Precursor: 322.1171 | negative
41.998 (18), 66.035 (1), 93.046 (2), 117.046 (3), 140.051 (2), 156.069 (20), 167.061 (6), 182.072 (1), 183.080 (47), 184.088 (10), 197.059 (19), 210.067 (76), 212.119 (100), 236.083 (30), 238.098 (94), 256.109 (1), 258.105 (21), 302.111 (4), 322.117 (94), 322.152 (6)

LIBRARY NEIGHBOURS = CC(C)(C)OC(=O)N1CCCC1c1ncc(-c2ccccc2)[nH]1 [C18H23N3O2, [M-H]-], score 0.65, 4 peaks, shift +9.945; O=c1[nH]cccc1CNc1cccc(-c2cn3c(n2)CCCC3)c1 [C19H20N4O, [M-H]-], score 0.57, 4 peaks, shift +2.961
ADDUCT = [M-H]-
NEUTRAL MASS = 323.1245
FORMULA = C16H16F3N3O
SMILES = O=C(CC(F)(F)F)Nc1cccc(-c2cn3c(n2)CCCC3)c1
INSTRUMENT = Orbitrap ID-X, MSn scans merged into one pseudo-MS2
COLLISION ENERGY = NCE 20/30/40/60 merged
